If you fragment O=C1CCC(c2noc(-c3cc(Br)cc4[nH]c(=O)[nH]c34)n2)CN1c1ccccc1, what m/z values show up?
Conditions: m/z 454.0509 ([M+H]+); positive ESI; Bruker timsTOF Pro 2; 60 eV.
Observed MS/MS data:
strong, > 30 %:
106.0653 [C7H8N+] 182.9556 [C6H4BrN2+] 238.9459
medium, 5–30 %:
77.0383 [C6H5+] 79.0536 [C6H7+] 96.0443 [C5H6NO+] 104.0498 [C7H6N+] 113.0709 157.0766 159.0915 171.0921 172.0868 [C10H10N3+] 210.9503 [C7H4BrN2O+]
CCS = 189.1
